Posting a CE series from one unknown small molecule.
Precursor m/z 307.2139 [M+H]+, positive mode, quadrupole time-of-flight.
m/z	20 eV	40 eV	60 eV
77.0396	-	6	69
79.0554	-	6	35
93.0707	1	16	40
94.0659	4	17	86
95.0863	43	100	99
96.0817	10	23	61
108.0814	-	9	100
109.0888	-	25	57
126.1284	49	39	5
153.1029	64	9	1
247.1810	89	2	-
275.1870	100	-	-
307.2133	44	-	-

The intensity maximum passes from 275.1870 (C15H23N4O+) at low energy to 108.0814 (C7H10N+) at high energy.
Fragments: 275.1870 C15H23N4O+; 126.1284 C8H16N+; 109.0888 C7H11N+; 108.0814 C7H10N+; 96.0817 C6H10N+; 95.0863 C7H11+; 94.0659 C6H8N+; 93.0707 C7H9+
Formula: C16H26N4O2
Smiles: COC1(C)CC(N(C)C(=O)C2CCc3[nH]nnc3C2)C1(C)C
